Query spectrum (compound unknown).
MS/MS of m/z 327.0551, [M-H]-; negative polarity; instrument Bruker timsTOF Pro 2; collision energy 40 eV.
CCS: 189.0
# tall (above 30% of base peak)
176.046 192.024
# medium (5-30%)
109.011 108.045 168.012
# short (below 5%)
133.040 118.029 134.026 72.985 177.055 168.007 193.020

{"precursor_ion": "C15H11N4O3S-", "formula": "C15H12N4O3S", "smiles": "c1(C(=O)Nc2nnc(C=Cc3ccco3)s2)ccc(C)[nH]c1=O"}
